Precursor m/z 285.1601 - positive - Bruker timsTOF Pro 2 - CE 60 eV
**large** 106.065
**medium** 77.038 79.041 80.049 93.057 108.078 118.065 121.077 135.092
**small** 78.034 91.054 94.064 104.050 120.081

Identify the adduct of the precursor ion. [M+H]+
Theoretical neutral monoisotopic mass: 284.1525
Write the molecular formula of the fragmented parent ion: C17H21N2O2+
Determine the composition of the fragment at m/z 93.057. C6H7N+
Signature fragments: 77.038 = phenyl
What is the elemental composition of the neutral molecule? C17H20N2O2
How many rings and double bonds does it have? 9
Top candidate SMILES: CCC(NC(=O)C(C)Oc1ccccc1)c1ccncc1
